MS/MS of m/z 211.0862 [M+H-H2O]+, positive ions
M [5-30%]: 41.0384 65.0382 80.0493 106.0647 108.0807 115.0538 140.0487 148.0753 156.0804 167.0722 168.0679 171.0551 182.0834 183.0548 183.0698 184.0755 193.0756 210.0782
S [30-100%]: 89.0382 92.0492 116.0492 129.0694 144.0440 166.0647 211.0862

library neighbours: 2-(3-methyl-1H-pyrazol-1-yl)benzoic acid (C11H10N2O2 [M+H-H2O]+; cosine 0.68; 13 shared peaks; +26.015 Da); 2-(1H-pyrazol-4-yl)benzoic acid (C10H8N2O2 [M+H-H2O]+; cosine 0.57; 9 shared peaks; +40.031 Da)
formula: C13H12N2O2
fragments: 183.0548 C11H7N2O+, 171.0551 C10H7N2O+, 166.0647 C12H8N+, 92.0492 C6H6N+, 89.0382 C7H5+
rdbe: 9
smiles: O=C(O)c1ccccc1-n1ccc(C2CC2)n1
name: 2-(3-cyclopropyl-1H-pyrazol-1-yl)benzoic acid
instrument: Orbitrap ID-X
collision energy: 45% (normalized)
